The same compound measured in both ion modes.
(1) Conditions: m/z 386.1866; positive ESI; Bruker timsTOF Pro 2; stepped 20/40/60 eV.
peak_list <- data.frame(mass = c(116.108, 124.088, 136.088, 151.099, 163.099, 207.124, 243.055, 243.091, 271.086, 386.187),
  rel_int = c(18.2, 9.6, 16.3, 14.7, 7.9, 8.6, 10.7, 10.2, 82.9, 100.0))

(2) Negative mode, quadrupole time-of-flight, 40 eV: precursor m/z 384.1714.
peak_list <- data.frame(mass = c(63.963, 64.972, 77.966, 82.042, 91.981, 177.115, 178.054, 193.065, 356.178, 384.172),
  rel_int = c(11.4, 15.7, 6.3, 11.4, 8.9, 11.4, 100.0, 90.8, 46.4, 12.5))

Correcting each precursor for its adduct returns 385.1793 from 386.1866 as [M+H]+; 385.1787 from 384.1714 as [M-H]-.
Question: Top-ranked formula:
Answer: C16H27N5O4S
Question: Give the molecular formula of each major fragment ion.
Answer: from the [M-H]- precursor, 356.178 C15H26N5O3S-; 193.065 C6H13N2O3S-; 178.054 C6H12NO3S-; 177.115 C9H13N4-; 64.972 HO2S-
Question: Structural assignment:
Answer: CCn1nccc1N1CCCC(NS(=O)(=O)N2CC(C)OC(C)C2)C1=O
